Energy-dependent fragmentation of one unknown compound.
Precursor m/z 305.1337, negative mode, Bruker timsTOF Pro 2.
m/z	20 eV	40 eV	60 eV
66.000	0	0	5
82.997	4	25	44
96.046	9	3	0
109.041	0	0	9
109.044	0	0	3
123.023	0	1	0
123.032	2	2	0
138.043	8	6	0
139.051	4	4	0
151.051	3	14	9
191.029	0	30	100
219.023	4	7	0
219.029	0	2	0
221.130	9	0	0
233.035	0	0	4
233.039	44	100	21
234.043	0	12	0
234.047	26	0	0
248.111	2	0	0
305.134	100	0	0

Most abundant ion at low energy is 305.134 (C16H21N2O2S-); at high energy it is 191.029 (C9H7N2OS-).
Precursor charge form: [M-H]-. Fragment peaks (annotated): 234.047 C11H10N2O2S-; 233.039 C11H9N2O2S-; 191.029 C9H7N2OS-; 151.051 C7H7N2O2-; 82.997 C4H3S-. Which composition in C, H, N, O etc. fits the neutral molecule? C16H22N2O2S. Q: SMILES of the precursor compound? CCC(CC)C(NC(=O)c1c(C)noc1C)c1cccs1.
